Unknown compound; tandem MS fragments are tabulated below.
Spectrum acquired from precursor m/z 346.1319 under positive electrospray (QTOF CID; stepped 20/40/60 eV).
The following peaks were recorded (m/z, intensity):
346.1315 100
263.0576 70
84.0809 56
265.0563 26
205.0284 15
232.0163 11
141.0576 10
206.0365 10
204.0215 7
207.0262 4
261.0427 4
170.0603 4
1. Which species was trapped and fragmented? [M+H]+
2. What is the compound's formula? C18H20ClN3O2
3. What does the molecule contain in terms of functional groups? amide; secondary amine; benzene ring; pyridine; piperidine; aryl chloride
4. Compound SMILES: CN(C(=O)c1ccc(Oc2ccncc2)c(Cl)c1)C1CCNCC1
